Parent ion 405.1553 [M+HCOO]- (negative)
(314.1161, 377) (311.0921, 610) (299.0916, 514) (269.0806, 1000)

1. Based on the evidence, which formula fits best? C20H24O6
2. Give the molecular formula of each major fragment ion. 314.1161 C18H18O5-; 311.0921 C18H15O5-; 299.0916 C17H15O5-; 269.0806 C16H13O4-
3. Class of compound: Phenylpropanoids and polyketides > 2-arylbenzofuran flavonoids
4. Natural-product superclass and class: Shikimates and Phenylpropanoids > Lignans > Neolignans
5. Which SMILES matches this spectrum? COc1cc(C2Oc3c(OC)cc(CCCO)cc3C2CO)ccc1O
6. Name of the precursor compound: Dihydrodehydrodiconiferyl alcohol
7. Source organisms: Santalum album, Eucommia ulmoides, Vitex rotundifolia, Vitex negundo and others
8. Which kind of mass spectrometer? Orbitrap ID-X
9. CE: NCE 60
